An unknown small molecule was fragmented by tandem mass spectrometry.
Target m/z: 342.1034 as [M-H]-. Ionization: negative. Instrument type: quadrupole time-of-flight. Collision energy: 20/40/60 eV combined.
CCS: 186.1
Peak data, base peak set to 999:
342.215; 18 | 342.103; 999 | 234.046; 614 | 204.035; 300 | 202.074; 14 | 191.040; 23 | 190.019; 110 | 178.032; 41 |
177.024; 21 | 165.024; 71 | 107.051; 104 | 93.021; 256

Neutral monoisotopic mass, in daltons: 343.1103
What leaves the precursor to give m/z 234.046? C7H8O
Write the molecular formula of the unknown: C16H17N5O2S
Unsaturation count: 11
Groups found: amide; benzene ring; thiazole
Enter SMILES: n1nc[nH]c1-c1nc(C)c(C(=O)NCCOc2cccc(C)c2)s1
